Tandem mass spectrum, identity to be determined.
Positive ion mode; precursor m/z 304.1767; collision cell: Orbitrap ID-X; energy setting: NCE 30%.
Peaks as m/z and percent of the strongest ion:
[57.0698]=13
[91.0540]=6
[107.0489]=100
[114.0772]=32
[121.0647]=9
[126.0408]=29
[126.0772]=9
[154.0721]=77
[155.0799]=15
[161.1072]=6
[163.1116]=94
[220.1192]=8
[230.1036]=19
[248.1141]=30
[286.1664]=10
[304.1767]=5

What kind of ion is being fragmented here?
[M+H]+
Which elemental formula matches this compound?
C15H21N5O2
Name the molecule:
2-[4-(butan-2-yl)phenoxy]-N-(2-ethyl-2H-tetrazol-5-yl)acetamide
Identify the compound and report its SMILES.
CCC(C)c1ccc(OCC(=O)Nc2nnn(CC)n2)cc1
